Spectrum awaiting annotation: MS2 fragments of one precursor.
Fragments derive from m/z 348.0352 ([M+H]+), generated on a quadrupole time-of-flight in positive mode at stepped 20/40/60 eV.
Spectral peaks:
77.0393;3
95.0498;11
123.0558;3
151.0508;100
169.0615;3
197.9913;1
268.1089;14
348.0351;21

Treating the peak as [M+H]+ leaves a neutral of 348.0352 - 1.0073 = 347.0279 Da.
Elemental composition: C15H14BrN3O2, +2.8 ppm, RDBE 10.
Explained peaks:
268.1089 C15H14N3O2+, loss of hydrogen bromide (BrH)
151.0508 C7H7N2O2+, loss of C8H8BrN
123.0558 C6H7N2O+, loss of C9H8BrNO
Spectrum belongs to 4-(6-bromo-2,3-dihydro-1H-indole-1-carbonyl)-5,6-dimethyl-2,3-dihydropyridazin-3-one (C15H14BrN3O2); structure given as c1c(Br)ccc2c1N(C(=O)c1c(C)c(C)n[nH]c1=O)CC2.
